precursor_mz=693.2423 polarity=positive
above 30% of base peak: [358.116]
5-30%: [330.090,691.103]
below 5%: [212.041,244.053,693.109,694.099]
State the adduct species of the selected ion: [2M+Na]+. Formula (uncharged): C19H17N3O3. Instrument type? Bruker timsTOF Pro 2. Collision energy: stepped 20/40/60 eV. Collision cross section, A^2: 237.8.
